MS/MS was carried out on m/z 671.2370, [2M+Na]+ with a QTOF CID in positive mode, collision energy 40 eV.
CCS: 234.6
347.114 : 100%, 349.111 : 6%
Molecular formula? C16H21ClN2O3. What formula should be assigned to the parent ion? C32H42Cl2N4NaO6+.
